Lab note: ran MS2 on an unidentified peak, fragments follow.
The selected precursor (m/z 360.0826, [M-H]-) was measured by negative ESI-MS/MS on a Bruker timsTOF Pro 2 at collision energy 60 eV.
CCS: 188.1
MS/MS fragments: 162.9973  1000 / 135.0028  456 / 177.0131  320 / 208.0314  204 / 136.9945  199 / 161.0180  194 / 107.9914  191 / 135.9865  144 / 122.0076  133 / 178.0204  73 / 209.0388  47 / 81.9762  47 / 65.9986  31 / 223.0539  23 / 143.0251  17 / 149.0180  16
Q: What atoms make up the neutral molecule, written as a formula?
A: C17H16FN3O3S
Q: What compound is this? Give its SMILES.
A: COCc1nc(OC)c2c(C)c(C(=O)Nc3ccc(F)cc3)sc2n1
